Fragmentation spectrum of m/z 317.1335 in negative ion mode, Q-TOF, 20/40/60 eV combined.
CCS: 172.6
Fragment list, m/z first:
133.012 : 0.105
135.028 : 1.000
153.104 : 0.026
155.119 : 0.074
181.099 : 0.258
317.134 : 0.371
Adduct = [M-H]-
Fragments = 181.099 C9H13N2O2-; 155.119 C8H15N2O-; 135.028 C8H7S-; 133.012 C8H5S-
Formula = C17H22N2O2S
Rdbe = 8
Groups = amide, thioether, benzene ring
Smiles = C1(C(=O)NC2CCCCC2C(=O)NC)CSc2ccccc21
Name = N-[2-(methylcarbamoyl)cyclohexyl]-2,3-dihydro-1-benzothiophene-3-carboxamide
